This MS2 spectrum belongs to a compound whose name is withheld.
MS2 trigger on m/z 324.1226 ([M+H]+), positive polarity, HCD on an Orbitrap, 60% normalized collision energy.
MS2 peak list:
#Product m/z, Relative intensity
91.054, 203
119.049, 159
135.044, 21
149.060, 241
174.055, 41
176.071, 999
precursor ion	C19H18NO4+
diagnostic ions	135.044 = methylenedioxybenzyl or methoxybenzoyl; 91.054 = benzyl/tropylium
formula	C19H17NO4
rdbe	12
groups	tertiary amine, benzene ring
name	(S)-Stylopine
smiles	c1cc2c(c3c1CC1c4cc5c(cc4CCN1C3)OCO5)OCO2
